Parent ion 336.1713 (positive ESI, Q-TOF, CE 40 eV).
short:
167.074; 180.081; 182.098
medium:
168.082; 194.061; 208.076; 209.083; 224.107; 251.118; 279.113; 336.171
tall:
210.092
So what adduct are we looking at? [M+H]+. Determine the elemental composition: C20H21N3O2. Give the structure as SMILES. N1(C(=O)c2cc(-c3ccc(C)o3)nc3ccccc23)CCN(C)CC1. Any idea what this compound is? 2-(5-methylfuran-2-yl)-4-(4-methylpiperazine-1-carbonyl)quinoline.
